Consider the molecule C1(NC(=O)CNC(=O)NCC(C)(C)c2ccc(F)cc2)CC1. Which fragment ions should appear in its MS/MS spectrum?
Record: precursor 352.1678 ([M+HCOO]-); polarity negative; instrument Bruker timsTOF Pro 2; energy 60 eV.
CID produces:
- big peaks [>30%]: 113.0715 [C5H9N2O-]; 111.0565 [C5H7N2O-]
- mid-size peaks [5-30%]: 83.0247 [C3H3N2O-]; 95.0621
Ion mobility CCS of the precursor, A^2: 185.0
